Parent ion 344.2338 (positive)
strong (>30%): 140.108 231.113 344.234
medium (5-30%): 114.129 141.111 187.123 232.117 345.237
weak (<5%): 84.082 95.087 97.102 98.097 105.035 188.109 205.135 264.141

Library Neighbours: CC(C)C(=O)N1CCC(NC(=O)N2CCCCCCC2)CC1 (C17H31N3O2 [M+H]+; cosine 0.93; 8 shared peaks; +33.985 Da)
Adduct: [M+H]+
Neutral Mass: 343.2260
Formula: C20H29N3O2
Fragments: 231.113 C13H15N2O2+, 140.108 C8H14NO+, 114.129 C7H16N+
Diagnostic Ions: 105.035 = benzoyl; 84.082 = tetrahydropyridinium (piperidine type)
Smiles: CC(C)C1CCCN1C(=O)NC1CCN(C(=O)c2ccccc2)CC1
Instrument: Bruker timsTOF Pro 2
Collision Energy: 20 eV
Ccs: 183.9
